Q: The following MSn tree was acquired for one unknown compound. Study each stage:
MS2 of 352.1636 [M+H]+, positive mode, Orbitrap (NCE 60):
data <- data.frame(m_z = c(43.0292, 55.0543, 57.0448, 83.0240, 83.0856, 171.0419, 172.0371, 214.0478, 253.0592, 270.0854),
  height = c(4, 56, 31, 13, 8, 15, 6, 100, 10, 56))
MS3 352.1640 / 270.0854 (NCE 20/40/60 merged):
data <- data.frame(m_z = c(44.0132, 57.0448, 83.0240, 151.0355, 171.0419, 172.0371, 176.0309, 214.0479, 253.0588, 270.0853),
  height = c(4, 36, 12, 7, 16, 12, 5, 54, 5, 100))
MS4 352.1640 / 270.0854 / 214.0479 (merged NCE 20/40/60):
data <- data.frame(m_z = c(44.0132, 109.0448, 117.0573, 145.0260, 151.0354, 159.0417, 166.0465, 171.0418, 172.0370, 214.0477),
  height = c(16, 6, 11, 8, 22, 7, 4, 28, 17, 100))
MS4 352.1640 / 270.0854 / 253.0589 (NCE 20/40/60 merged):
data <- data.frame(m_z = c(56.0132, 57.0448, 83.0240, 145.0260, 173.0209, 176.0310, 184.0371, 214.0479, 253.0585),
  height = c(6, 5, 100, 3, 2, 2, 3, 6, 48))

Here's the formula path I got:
C18H21F3N3O+, minus C6H10 gives C12H11F3N3O+, minus C2H4N2 gives C10H7F3NO+
C18H21F3N3O+, minus C6H10 gives C12H11F3N3O+, minus H3N gives C12H8F3N2O+
formula	C18H20F3N3O
smiles	COc1cc(-c2ccc(C(F)(F)F)cc2)nc(NC2CCCCC2)n1
